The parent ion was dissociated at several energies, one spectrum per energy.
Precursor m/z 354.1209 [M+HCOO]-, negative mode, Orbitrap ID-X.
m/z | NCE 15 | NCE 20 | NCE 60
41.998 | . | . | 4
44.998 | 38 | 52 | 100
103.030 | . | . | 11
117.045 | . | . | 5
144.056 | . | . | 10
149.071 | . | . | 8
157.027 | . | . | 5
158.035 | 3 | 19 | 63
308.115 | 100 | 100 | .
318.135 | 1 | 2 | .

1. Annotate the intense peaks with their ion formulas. 308.115 C16H14N5O2-; 158.035 C8H4N3O-; 103.030 C6H3N2-
2. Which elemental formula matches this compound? C16H15N5O2
3. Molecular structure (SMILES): COc1cc(N2CCN(c3ccc(C#N)cn3)CC2=O)ccn1
